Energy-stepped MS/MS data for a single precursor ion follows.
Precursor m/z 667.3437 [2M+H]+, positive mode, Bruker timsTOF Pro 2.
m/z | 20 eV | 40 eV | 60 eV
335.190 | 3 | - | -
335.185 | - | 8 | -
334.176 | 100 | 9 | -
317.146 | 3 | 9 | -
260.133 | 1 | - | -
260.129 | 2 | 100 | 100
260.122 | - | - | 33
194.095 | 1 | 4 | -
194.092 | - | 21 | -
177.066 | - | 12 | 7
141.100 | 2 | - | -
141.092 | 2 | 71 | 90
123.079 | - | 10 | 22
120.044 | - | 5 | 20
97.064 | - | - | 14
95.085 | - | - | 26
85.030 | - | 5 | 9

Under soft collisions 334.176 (C17H24N3O4+) leads; under hard collisions 260.129 (C15H18NO3+) leads.
Fragmentation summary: 334.176 C17H24N3O4+, 260.129 C15H18NO3+, 194.092 C9H12N3O2+, 177.066 C9H9N2O2+, 141.092 C8H13O2+, 123.079 C8H11O+, 120.044 C7H6NO+, 97.064 C6H9O+
What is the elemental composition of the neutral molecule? C17H23N3O4
Which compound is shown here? N-{4-[(carbamoylmethyl)carbamoyl]phenyl}-3-(oxan-2-yl)propanamide
SMILES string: NC(=O)CNC(=O)c1ccc(NC(=O)CCC2CCCCO2)cc1
